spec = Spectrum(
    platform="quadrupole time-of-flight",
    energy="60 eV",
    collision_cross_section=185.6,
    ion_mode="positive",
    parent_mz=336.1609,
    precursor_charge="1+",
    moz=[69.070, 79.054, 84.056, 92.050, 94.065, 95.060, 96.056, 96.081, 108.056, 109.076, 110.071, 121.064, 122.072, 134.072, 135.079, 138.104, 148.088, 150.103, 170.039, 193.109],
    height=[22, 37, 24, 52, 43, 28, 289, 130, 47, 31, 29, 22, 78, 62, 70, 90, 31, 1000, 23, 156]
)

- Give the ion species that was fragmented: [M+H]+
- Molecular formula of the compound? C14H21N7OS
- So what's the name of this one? 3-(5-propyl-1,3,4-thiadiazol-2-yl)-1-({5H,6H,7H,8H,9H-[1,2,4]triazolo[4,3-a]azepin-3-yl}methyl)urea
- Inferred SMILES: CCCc1nnc(NC(=O)NCc2nnc3n2CCCCC3)s1
